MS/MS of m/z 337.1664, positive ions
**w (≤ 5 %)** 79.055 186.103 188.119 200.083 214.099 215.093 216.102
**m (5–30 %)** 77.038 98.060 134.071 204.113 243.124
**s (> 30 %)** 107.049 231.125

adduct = [M+H]+
formula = C19H20N4O2
diagnostic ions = 107.049 = hydroxybenzyl, 77.038 = phenyl
smiles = n1cc(-c2nc(CC)cc(=O)[nH]2)ccc1N(C)Cc1ccc(O)cc1
name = 6-ethyl-2-(6-{[(4-hydroxyphenyl)methyl](methyl)amino}pyridin-3-yl)-3,4-dihydropyrimidin-4-one
instrument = Bruker timsTOF Pro 2
collision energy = 40 eV
ccs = 186.3
